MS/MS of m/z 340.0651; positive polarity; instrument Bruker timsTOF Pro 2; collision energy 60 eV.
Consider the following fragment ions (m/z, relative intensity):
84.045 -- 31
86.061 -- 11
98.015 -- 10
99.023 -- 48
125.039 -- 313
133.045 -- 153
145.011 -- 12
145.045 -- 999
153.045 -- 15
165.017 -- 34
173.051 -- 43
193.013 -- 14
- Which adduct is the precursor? [M+H]+
- Which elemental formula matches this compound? C15H14FNO5S
- 2D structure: O=C(O)C1CN(S(=O)(=O)c2ccc3ccccc3c2F)CCO1
